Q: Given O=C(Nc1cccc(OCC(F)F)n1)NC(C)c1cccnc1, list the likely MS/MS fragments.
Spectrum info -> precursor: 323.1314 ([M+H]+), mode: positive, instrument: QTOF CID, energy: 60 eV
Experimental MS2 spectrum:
strong (>30%): 79.0416 106.0656 149.0717
medium (5-30%): 78.0341 82.0526 106.0531 110.0478 134.0481
CCS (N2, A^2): 173.2
